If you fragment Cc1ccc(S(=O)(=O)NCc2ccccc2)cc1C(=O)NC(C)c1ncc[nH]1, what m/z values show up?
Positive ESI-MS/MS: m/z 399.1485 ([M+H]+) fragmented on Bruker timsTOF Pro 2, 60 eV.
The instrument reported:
79.054/0.052 (C6H7+), 91.055/0.632 (C7H7+), 95.061/1.000 (C5H7N2+), 107.049/0.045, 119.049/0.253 (C8H7O+), 135.044/0.053, 152.062/0.050, 165.070/0.063
CCS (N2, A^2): 195.3
